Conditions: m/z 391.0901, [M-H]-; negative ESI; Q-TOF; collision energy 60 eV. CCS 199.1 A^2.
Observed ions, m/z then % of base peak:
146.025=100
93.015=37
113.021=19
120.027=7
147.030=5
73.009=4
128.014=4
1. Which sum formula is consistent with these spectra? C22H14F2N2O3
2. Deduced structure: O=C(NCc1cc(F)ccc1F)c1cccc(N2C(=O)c3ccccc3C2=O)c1
3. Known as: N-[(2,5-difluorophenyl)methyl]-3-(1,3-dioxo-2,3-dihydro-1H-isoindol-2-yl)benzamide
